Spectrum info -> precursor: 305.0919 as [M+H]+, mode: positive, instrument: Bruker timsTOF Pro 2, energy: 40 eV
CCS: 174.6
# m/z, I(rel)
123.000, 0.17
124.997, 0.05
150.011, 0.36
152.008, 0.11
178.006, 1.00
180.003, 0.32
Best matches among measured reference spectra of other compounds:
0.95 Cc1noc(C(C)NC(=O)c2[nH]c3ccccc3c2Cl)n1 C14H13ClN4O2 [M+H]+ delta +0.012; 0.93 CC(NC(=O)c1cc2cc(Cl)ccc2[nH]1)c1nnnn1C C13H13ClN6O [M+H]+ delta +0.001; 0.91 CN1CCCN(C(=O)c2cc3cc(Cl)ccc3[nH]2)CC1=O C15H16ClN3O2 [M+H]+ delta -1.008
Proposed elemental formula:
C13H13ClN6O
SMILES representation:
CC(NC(=O)c1cc2ccc(Cl)cc2[nH]1)c1nnnn1C
